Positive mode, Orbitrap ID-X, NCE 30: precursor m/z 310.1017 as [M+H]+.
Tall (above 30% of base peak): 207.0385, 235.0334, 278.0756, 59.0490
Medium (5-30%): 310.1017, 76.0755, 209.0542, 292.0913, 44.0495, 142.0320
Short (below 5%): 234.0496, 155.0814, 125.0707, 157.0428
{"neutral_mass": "309.0947", "precursor_ion": "C14H17FN3O2S+", "fragments": "292.0913 C14H15FN3OS+; 278.0756 C13H13FN3OS+; 235.0334 C11H8FN2OS+; 209.0542 C10H10FN2S+; 207.0385 C10H8FN2S+; 76.0755 C3H10NO+; 59.0490 C3H7O+; 44.0495 C2H6N+", "neutral_losses": "H2O (water) to 292.0913, CH4O (methanol) to 278.0756", "formula": "C14H16FN3O2S", "rdbe": "8", "groups": "amide; methoxy; aniline nitrogen; benzene ring; thiazole; aryl fluoride", "smiles": "C(CNC(=O)Cc1csc(Nc2ccc(F)cc2)n1)OC"}
